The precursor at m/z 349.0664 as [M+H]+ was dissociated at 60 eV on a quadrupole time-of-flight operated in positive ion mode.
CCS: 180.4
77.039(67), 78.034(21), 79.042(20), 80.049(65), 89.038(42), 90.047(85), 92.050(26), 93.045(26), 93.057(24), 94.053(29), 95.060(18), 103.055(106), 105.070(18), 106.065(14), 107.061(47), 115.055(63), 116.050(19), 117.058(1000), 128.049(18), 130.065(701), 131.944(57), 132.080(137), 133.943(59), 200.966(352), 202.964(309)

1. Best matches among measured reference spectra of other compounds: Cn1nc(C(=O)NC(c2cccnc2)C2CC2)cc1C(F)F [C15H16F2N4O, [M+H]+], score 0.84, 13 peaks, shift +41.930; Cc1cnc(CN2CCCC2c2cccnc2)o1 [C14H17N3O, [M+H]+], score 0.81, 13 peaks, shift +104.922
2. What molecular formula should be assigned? C15H17BrN4O
3. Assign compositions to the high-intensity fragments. 200.966 C6H6BrN2O+; 130.065 C9H8N+; 117.058 C8H7N+
4. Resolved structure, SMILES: Cc1c(Br)c(C(=O)NC(c2cccnc2)C2CC2)nn1C
